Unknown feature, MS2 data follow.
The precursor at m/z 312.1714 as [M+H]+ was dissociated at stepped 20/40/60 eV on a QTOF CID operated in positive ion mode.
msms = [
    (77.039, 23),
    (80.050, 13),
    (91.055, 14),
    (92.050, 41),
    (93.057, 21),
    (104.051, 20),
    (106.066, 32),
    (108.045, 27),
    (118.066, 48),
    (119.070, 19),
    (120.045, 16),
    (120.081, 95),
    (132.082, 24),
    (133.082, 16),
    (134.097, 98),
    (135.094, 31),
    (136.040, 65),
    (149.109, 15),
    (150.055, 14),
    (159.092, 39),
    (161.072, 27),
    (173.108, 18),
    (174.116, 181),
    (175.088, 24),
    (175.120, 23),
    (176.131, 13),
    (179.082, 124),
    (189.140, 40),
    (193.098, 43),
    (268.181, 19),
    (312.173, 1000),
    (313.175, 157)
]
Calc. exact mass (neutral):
311.1634
Which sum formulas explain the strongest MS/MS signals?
193.098 C10H13N2O2+, 179.082 C9H11N2O2+, 174.116 C11H14N2+, 136.040 C7H6NO2+, 134.097 C9H12N+, 120.081 C8H10N+, 118.066 C8H8N+, 92.050 C6H6N+
For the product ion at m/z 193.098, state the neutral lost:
C8H9N
Give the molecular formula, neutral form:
C18H21N3O2
rdbe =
10
Structural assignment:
CC1CN(Cc2ncccc2C(=O)O)CCN1c1ccccc1
